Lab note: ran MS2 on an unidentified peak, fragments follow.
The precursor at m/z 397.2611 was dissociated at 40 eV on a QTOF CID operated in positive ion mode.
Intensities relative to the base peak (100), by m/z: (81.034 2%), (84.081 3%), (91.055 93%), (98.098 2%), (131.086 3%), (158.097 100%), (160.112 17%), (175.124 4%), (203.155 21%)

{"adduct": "[M+H]+", "precursor_ion": "C23H33N4O2+", "formula": "C23H32N4O2", "smiles": "N(C)(CC(=O)N1CCN(Cc2ccco2)CC1)C1CCN(Cc2ccccc2)C1"}
